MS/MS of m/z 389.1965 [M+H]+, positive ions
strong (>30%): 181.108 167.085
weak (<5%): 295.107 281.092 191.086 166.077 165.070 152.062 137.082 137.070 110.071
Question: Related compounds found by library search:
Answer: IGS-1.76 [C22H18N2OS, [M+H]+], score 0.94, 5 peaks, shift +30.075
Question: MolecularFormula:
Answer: C23H24N4O2
Question: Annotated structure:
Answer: O=C(CC(c1ccccc1)c1ccccc1)Nc1cc(N2CCOCC2)ncn1
Question: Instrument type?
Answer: Orbitrap ID-X
Question: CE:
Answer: 60% (normalized)
